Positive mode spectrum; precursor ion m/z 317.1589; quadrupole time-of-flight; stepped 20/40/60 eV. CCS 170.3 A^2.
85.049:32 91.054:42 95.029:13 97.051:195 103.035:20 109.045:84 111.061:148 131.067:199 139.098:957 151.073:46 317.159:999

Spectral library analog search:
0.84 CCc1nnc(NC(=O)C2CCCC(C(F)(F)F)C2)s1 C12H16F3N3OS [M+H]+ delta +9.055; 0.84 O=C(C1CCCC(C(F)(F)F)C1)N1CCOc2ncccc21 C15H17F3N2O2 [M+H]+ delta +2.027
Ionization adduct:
[M+H]+
Candidate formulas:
C14H19F3N4O (+1.7 ppm), C11H26ClFN4OS (+5.2 ppm), C13H23F3O5 (+5.9 ppm), C19H24O2S (+6.1 ppm), C7H16F4N10 (+6.5 ppm); 38 CHNOPSFCl formulas within 10 ppm
What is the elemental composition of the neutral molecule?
C14H19F3N4O
Major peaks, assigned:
151.073 C7H10F3+; 139.098 C6H11N4+; 131.067 C7H9F2+; 111.061 C7H8F+; 109.045 C7H6F+; 97.051 C3H5N4+; 91.054 C7H7+
Which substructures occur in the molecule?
amide, trifluoromethyl
SMILES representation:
CC1CN(C(=O)C2CCCC(C(F)(F)F)C2)c2ncnn2C1
